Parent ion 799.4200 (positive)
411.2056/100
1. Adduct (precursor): [2M+Na]+
2. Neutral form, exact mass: 388.2151
3. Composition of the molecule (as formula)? C25H28N2O2
4. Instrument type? Bruker timsTOF Pro 2
5. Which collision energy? 40 eV
6. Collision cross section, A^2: 272.7
